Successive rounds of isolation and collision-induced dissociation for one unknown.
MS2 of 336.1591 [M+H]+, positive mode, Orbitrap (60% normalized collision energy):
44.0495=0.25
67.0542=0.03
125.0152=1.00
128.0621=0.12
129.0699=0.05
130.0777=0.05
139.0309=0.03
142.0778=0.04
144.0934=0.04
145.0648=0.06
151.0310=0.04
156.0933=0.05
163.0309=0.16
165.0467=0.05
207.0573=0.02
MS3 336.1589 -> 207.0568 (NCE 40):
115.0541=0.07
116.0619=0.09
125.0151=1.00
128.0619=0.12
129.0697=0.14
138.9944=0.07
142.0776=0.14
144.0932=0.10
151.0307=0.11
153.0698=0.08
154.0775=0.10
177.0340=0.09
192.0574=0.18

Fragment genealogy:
C16H23ClN5O+ -(C4H11N5)-> C12H12ClO+
1. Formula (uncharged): C16H22ClN5O
2. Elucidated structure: c1cc(Cl)ccc1C1(CNC(C)c2nnnn2C)CCOCC1
